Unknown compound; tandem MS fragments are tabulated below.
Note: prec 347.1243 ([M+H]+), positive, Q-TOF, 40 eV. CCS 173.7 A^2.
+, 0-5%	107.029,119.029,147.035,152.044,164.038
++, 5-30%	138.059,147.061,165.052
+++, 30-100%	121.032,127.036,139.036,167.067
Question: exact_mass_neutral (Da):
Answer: 346.1163
Question: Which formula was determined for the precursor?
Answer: C15H21F2N2O3S+
Question: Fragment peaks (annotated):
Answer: 167.067 C10H9F2+, 127.036 C7H5F2+, 121.032 C4H9O2S+
Question: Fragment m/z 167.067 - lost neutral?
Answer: C5H12N2O3S
Question: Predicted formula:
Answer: C15H20F2N2O3S
Question: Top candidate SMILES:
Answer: C(CNC(=O)NC1(c2ccc(F)cc2F)CCC1)CS(C)(=O)=O
